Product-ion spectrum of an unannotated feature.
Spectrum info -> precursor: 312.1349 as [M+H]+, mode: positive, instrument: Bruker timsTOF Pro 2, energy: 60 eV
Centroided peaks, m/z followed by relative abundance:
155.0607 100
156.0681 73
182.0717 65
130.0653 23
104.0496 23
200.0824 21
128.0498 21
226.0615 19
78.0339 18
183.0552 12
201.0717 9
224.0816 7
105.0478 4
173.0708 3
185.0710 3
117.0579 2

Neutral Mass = 311.1270
Precursor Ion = C17H18N3O3+
Fragments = 224.0816 C13H10N3O+, 200.0824 C11H10N3O+, 183.0552 C11H7N2O+, 182.0717 C11H8N3+, 156.0681 C10H8N2+, 155.0607 C10H7N2+, 104.0496 C7H6N+, 78.0339 C5H4N+
Neutral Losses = C4H8O2 (C4H8O2) to 224.0816
Formula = C17H17N3O3
Rdbe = 11
Groups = carboxylic acid, amide, pyridine
Smiles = O=C(NC1CCCC1C(=O)O)c1ccc(-c2ccccn2)nc1
